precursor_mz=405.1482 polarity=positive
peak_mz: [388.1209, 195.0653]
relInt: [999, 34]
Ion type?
[M+H]+
Neutral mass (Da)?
404.1406
Which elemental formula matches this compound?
C20H24N2O5S
What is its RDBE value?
10
Write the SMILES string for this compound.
COc1cc(C(=O)Nc2sc3c(c2C(N)=O)CCCCC3)cc(OC)c1OC
Molecule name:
2-[(3,4,5-trimethoxybenzoyl)amino]-5,6,7,8-tetrahydro-4H-cyclohepta[b]thiophene-3-carboxamide
Instrument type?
Orbitrap ID-X
Collision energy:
15% (normalized)
